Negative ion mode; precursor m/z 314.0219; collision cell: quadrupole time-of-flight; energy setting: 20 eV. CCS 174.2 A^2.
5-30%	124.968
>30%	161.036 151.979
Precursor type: [M-H]-
What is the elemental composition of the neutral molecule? C12H8F3N3O2S
Precursor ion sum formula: C12H7F3N3O2S-
Moieties: amide, benzene ring, thiazole, trifluoromethyl
What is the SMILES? C(=O)(Nc1ccc(C(N)=O)cc1)c1scnc1C(F)(F)F
